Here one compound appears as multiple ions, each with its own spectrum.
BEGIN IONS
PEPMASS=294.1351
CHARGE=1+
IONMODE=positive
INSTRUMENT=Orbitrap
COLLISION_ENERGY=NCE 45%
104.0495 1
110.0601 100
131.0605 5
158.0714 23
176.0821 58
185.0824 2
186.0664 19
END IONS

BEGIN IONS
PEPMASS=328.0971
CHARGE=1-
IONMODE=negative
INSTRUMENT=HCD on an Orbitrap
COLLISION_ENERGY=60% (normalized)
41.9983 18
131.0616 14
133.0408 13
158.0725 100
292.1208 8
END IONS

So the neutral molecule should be 293.1278 from 294.1351 as [M+H]+, 293.1277 from 328.0971 as [M+Cl]-.
Question: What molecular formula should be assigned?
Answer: C16H15N5O
Question: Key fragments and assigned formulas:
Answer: from the [M+H]+ precursor, 186.0664 C10H8N3O+; 158.0714 C9H8N3+
Question: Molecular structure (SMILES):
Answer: Cc1cc(NC(=O)c2cncc(-c3cnn(C)c3)c2)ccn1
